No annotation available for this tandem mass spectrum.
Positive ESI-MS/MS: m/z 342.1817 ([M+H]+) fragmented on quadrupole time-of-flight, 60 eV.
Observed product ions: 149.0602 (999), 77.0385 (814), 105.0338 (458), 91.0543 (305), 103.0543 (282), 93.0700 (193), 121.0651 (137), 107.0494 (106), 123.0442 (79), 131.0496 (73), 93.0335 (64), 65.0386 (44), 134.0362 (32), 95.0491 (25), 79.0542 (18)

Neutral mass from [M+H]+: 342.1817 - 1.0073 = 341.1744 Da.
Mass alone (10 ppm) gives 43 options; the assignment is C19H23N3O3, error +1.4 ppm, RDBE 10.
What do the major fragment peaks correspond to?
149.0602 C9H9O2+, loss of C10H15N3O
121.0651 C8H9O+, loss of C11H15N3O2
105.0338 C7H5O+, loss of C12H19N3O2
103.0543 C8H7+, loss of C11H17N3O3
93.0700 C7H9+, loss of C12H15N3O3
91.0543 C7H7+, loss of C12H17N3O3; benzyl/tropylium
77.0385 C6H5+, loss of C13H19N3O3; phenyl
All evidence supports C19H23N3O3 with the connectivity Cc1nn(Cc2cccc3c2OCCO3)c(C)c1C1CCCC(=O)N1.
